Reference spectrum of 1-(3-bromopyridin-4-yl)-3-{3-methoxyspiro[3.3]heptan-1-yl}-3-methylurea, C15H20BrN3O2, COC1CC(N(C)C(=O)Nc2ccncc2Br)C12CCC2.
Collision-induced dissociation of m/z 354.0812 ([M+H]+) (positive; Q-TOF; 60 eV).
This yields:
{(77.040 85%)|(79.056 8%)|(82.066 10%)|(91.055 78%)|(92.037 13%)|(93.071 23%)|(94.066 27%)|(95.087 7%)|(108.082 6%)|(119.025 22%)|(120.032 34%)|(122.097 14%)|(172.972 15%)|(173.955 6%)|(186.987 6%)|(198.951 100%)}
Ion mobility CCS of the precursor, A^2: 177.2
